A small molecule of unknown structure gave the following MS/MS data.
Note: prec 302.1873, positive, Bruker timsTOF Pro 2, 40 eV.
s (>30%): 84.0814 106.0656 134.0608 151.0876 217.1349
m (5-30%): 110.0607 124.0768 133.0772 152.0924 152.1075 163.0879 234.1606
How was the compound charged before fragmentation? [M+H]+. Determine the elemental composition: C17H23N3O2. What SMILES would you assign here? CCc1ccnc(C(=O)NC2CCN(C(=O)C3CC3)CC2)c1.
